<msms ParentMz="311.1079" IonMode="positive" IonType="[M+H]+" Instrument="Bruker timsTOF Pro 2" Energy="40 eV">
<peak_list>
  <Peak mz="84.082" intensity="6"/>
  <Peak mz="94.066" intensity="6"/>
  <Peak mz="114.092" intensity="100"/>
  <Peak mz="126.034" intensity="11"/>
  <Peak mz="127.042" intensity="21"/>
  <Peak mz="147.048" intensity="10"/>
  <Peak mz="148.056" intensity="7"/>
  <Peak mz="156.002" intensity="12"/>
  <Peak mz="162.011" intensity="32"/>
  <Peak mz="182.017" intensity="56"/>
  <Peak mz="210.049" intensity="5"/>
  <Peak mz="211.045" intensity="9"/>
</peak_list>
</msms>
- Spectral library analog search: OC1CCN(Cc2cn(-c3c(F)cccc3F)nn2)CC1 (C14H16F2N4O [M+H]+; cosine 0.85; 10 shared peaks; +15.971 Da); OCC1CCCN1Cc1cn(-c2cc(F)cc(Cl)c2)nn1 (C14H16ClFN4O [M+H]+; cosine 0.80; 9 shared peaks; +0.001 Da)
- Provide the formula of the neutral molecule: C14H16ClFN4O
- Precursor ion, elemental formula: C14H17ClFN4O+
- What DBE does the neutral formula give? 8
- Tentative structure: OC1CCN(Cc2cn(-c3ccc(Cl)cc3F)nn2)CC1
